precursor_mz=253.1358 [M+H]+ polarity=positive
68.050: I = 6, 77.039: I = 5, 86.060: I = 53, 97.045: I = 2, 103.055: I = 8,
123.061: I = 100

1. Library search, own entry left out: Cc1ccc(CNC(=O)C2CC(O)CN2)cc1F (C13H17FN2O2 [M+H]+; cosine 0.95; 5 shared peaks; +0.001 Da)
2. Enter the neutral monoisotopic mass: 252.1274
3. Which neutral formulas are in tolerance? C14H21O2P (+2.4 ppm), C13H20N2OS (-4.4 ppm), C13H17FN2O2 (+4.4 ppm), C10H21FN2O2S (-8.9 ppm), C8H15F3N6 (-9.9 ppm); 12 CHNOPSFCl formulas within 10 ppm
4. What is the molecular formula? C13H17FN2O2
5. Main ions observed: 123.061 C8H8F+, 103.055 C8H7+, 86.060 C4H8NO+, 77.039 C6H5+, 68.050 C4H6N+
6. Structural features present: amide; alcohol; secondary amine; benzene ring; pyrrolidine; aryl fluoride
7. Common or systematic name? N-[(4-fluoro-3-methylphenyl)methyl]-4-hydroxypyrrolidine-2-carboxamide
8. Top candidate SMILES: Cc1cc(CNC(=O)C2CC(O)CN2)ccc1F
9. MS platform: Bruker timsTOF Pro 2
10. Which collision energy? 40 eV
